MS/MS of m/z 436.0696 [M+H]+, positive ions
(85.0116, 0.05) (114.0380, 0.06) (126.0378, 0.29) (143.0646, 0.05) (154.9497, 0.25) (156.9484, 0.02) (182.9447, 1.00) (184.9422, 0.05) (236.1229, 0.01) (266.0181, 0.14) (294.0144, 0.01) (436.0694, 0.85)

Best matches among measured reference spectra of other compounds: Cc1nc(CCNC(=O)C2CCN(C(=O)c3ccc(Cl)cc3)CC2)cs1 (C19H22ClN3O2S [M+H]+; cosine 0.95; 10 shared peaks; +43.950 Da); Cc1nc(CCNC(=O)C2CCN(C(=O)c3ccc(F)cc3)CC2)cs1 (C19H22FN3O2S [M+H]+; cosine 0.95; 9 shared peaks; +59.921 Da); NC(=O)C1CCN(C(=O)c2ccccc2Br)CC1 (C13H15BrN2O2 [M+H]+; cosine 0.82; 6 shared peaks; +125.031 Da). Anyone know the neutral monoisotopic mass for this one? 435.0616. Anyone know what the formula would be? C19H22BrN3O2S. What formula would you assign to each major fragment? 182.9447 C7H4BrO+; 154.9497 C6H4Br+; 126.0378 C6H8NS+. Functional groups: amide; benzene ring; piperidine; thiazole; aryl bromide. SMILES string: Cc1nc(CCNC(=O)C2CCN(C(=O)c3ccc(Br)cc3)CC2)cs1. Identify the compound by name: 1-(4-bromobenzoyl)-N-[2-(2-methyl-1,3-thiazol-4-yl)ethyl]piperidine-4-carboxamide. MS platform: Bruker timsTOF Pro 2. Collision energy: stepped 20/40/60 eV. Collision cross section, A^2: 188.2.
